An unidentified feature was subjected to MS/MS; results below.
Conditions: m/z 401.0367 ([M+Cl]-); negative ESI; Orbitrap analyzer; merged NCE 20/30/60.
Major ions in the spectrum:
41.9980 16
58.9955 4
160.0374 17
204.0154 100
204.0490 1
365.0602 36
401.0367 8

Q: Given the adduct [M+Cl]-, what is the neutral mass? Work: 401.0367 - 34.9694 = 366.0673 Da.
Accurate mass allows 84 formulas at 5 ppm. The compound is C14H17F3N2O2S2 (-2.9 ppm, 6 rings plus double bonds).
Peak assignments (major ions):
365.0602 C14H16F3N2O2S2-, loss of hydrogen chloride (ClH)
204.0154 C7H10NO2S2-, loss of C7H7ClF3N
58.9955 C2H3S-, loss of C12H14ClF3N2O2S
41.9980 CNO-, loss of C13H17ClF3NOS2; cyanate
Fragment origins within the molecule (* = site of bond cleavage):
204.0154 *C(=O)NCC1(O)CSCCSC1
Conclusion: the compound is O=C(NCC1(O)CSCCSC1)Nc1ccc(C(F)(F)F)cc1, formula C14H17F3N2O2S2.
